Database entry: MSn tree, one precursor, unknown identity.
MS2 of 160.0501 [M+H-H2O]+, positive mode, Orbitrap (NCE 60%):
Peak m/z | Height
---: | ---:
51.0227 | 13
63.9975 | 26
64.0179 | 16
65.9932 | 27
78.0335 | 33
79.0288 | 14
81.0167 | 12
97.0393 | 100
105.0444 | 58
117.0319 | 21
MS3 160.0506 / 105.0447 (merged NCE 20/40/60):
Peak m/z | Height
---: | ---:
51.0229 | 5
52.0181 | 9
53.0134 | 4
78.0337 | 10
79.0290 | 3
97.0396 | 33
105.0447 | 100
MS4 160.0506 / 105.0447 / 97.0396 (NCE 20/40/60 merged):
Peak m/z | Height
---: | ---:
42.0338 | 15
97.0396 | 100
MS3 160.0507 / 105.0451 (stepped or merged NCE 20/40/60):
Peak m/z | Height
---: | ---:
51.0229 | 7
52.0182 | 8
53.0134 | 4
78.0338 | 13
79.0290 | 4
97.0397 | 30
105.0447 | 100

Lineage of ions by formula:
C8H6N3O+, minus C2HNO gives C6H5N2+
C8H6N3O+, minus C2HNO gives C6H5N2+
1. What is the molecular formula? C8H7N3O2
2. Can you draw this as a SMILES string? Cc1nn2cccnc2c1C(=O)O
3. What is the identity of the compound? 2-methylpyrazolo[1,5-a]pyrimidine-3-carboxylic acid
